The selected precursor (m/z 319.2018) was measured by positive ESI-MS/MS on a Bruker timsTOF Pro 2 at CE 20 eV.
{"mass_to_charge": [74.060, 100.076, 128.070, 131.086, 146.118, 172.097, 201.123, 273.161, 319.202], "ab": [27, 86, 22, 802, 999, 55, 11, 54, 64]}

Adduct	[M+H]+
Formula	C18H26N2O3
Groups	urea; benzene ring; morpholine
Smiles	CCOCC1CN(C(=O)NCc2ccc(C3CC3)cc2)CCO1
Name	N-[(4-cyclopropylphenyl)methyl]-2-(ethoxymethyl)morpholine-4-carboxamide
